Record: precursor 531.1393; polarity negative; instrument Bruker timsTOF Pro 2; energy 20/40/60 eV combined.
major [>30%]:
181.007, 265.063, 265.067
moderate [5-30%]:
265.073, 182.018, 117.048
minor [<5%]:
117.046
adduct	[2M-H]-
formula	C12H14N2O3S
rdbe	7
name	3-cyano-N-[(1r,3s)-3-hydroxy-3-methylcyclobutyl]benzene-1-sulfonamide
smiles	S(=O)(=O)(NC1CC(C)(O)C1)c1cccc(C#N)c1
